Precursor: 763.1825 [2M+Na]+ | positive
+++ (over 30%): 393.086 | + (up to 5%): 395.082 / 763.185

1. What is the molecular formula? C17H17F3N2O2S
2. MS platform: Bruker timsTOF Pro 2
3. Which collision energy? 20 eV
4. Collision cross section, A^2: 255.1
